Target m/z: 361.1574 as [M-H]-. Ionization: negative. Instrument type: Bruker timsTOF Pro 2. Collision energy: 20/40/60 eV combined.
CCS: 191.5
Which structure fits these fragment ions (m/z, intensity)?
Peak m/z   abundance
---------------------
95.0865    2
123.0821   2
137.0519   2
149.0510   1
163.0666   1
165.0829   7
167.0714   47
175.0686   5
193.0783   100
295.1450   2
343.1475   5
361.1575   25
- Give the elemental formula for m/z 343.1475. C19H20FN2O3-
- Suggest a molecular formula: C19H23FN2O4
- Which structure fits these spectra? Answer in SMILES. C1CCCC(CC(=O)Nc2cc(N3CCCC3=O)ccc2F)(C(=O)O)C1
